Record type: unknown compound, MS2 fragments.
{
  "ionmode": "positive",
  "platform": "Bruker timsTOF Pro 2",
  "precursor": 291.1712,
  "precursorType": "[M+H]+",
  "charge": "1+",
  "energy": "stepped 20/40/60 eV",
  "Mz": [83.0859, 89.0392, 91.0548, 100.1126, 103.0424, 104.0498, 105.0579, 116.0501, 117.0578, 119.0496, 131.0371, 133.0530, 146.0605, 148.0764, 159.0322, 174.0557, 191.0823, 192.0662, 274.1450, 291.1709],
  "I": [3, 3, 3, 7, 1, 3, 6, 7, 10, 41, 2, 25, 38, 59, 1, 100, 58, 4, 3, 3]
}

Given [M+H]+, one obtains M = 291.1712 - 1.0073 = 290.1639 Da.
Only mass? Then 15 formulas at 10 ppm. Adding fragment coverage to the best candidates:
C16H22N2O3 +3.0 ppm, 100%
C11H23ClN6O +6.0 ppm, 52%
C9H19FN8O2 +8.4 ppm, 51%
The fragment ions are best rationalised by C16H22N2O3 (delta +3.0 ppm, RDBE 7).
Observed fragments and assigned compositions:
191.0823 C10H11N2O2+, loss of C6H12O
174.0557 C10H8NO2+, loss of C6H15NO
148.0764 C9H10NO+, loss of C7H13NO2
146.0605 C9H8NO+, loss of C7H15NO2
133.0530 C8H7NO+, loss of C8H16NO2
117.0578 C8H7N+, loss of C8H16NO3
116.0501 C8H6N+, loss of C8H17NO3
105.0579 C7H7N+, loss of C9H16NO3
100.1126 C6H14N+, loss of C10H9NO3
Observed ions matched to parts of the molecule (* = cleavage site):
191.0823 *NC(=O)c1cc2cc(OC)ccc2[nH]1
174.0557 *C(=O)c1cc2cc(OC)ccc2[nH]1
148.0764 *c1cc2cc(OC)ccc2[nH]1
146.0605 *c1cc2cc(OC)ccc2[nH]1
Correct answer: CCCC(C)(CO)NC(=O)c1cc2cc(OC)ccc2[nH]1 with formula C16H22N2O3
